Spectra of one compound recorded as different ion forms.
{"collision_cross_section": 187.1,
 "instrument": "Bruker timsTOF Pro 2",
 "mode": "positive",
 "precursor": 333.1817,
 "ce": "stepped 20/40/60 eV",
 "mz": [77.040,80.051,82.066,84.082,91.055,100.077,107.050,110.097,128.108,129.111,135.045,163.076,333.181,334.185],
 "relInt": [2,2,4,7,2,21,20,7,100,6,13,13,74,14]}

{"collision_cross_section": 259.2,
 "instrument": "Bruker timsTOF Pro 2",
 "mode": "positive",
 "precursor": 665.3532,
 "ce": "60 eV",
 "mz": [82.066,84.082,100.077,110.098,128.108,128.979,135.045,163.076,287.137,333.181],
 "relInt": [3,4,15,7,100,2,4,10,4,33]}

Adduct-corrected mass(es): 332.1744 from 333.1817 as [M+H]+, 332.1730 from 665.3532 as [2M+H]+.
Q: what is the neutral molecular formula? C18H24N2O4
Fragment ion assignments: from the [M+H]+ precursor, 163.076 C10H11O2+; 135.045 C8H7O2+; 128.108 C7H14NO+; 107.050 C7H7O+; 100.077 C5H10NO+
Identify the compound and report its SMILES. CCOC(=O)c1ccc(CNC(=O)N2CCOC3(CCC3)C2)cc1
